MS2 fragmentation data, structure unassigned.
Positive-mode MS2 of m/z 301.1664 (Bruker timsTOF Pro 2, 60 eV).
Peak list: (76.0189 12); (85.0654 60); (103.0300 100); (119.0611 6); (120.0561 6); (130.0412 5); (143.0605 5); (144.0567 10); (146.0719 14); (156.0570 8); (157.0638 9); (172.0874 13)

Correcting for [M+H]+, the parent compound comes out at 301.1664 - 1.0073 = 300.1591 Da.
Q: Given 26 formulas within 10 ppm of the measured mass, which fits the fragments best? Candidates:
C9H20N10S -0.6 ppm, 56%
C16H20N4O2 +1.7 ppm, 100%
C8H24N6O4S +3.8 ppm, 38%
C9H17FN10O +6.8 ppm, 89%
C14H19F3N4 +9.8 ppm, 56%
Record: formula C16H20N4O2; mass accuracy +1.7 ppm; RDBE 9; chosen by fragment support.
Proposed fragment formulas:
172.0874 C10H10N3+, loss of C6H11NO2
156.0570 C9H6N3+, loss of C7H15NO2
146.0719 C8H8N3+, loss of C8H13NO2
144.0567 C8H6N3+, loss of C8H15NO2
103.0300 C6H3N2+, loss of C10H18N2O2
85.0654 C5H9O+, loss of C11H12N4O
76.0189 C5H2N+, loss of C11H19N3O2
Fragmentation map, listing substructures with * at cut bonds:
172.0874 *CCN(CC*)c1cccc(C#N)n1
103.0300 *c1cccc(C#N)n1
85.0654 *C1(OC)CCC1
76.0189 *c1cccc(*)n1
What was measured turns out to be COC1(C(=O)N2CCN(c3cccc(C#N)n3)CC2)CCC1, i.e. C16H20N4O2.
